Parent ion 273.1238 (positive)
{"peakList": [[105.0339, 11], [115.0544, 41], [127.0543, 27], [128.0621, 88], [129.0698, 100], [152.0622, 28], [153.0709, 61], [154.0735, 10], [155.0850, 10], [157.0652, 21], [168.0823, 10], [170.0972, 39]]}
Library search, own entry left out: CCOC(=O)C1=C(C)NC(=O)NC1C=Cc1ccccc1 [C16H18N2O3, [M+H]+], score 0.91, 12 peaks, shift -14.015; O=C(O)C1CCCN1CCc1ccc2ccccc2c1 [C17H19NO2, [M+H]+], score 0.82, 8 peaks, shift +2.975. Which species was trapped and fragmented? [M+H]+. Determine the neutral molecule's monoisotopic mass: 272.1161. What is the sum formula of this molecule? C15H16N2O3. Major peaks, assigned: 170.0972 C12H12N+, 168.0823 C12H10N+, 153.0709 C12H9+, 152.0622 C12H8+, 115.0544 C9H7+. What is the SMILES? COC(=O)C1=C(C)NC(=O)NC1C=Cc1ccccc1. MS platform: Bruker timsTOF Pro 2. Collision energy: 40 eV. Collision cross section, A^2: 170.8.
